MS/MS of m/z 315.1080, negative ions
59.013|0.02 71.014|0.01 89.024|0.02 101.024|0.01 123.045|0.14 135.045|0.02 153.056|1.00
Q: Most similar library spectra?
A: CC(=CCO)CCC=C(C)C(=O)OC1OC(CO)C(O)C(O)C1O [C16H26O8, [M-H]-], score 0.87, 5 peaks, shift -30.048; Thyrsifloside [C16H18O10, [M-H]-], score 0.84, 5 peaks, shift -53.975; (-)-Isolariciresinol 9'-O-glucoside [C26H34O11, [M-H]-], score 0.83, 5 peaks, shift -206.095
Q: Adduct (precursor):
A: [M-H]-
Q: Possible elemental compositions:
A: C14H20O8 (-1.7 ppm), C13H23F3OS2 (+3.3 ppm), C11H26ClN2O2PS (+3.7 ppm); 25 CHNOPSFCl formulas within 5 ppm
Q: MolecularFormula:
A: C14H20O8
Q: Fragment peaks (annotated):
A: 153.056 C8H9O3-; 123.045 C7H7O2-
Q: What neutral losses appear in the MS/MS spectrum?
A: C6H10O5 (an anhydrohexose) to 153.056
Q: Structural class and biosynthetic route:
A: Shikimates and Phenylpropanoids > Phenylethanoids (C6-C2)
Q: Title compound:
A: 2-Hydroxy-4-(2-hydroxyethyl)phenyl-beta-D-glucopyranoside
Q: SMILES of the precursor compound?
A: OCCc1ccc(OC2OC(CO)C(O)C(O)C2O)c(O)c1
Q: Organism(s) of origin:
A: Olea europaea
Q: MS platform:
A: Orbitrap ID-X
Q: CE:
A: NCE 30%
